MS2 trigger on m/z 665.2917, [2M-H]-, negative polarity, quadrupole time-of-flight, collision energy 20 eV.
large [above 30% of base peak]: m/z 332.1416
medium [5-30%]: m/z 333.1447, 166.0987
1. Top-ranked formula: C17H20FN3O3
2. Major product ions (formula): 332.1416 C17H19FN3O3-, 166.0987 C8H12N3O-
3. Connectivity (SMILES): Cc1nn(C(C)C)cc1C(=O)NCC(C(=O)O)c1ccc(F)cc1
